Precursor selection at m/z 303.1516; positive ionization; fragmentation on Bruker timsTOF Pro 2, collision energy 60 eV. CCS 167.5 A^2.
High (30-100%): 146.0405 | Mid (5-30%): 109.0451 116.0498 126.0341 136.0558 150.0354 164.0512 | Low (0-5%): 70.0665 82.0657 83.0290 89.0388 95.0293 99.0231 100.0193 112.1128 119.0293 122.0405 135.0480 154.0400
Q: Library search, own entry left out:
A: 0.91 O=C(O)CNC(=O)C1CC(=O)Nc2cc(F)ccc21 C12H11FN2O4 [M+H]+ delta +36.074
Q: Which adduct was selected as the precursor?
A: [M+H-H2O]+
Q: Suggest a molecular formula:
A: C17H21FN2O3
Q: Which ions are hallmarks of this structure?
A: 109.0451 = fluorobenzyl
Q: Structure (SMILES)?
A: CC(C)(O)CN(C(=O)CC1C(=O)Nc2c(F)cccc21)C1CC1
Q: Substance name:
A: N-cyclopropyl-2-(7-fluoro-2-oxo-2,3-dihydro-1H-indol-3-yl)-N-(2-hydroxy-2-methylpropyl)acetamide
